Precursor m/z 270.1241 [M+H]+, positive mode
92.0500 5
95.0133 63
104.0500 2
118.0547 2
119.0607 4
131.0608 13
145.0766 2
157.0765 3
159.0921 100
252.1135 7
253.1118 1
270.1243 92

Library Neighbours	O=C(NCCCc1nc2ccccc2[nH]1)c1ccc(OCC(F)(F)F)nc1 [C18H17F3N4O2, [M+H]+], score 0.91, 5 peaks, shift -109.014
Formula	C15H15N3O2
Fragments	159.0921 C10H11N2+; 131.0608 C8H7N2+; 95.0133 C5H3O2+
Smiles	O=C(NCCCc1nc2ccccc2[nH]1)c1ccoc1
Instrument	Bruker timsTOF Pro 2
Collision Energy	stepped 20/40/60 eV
Ccs	163.2
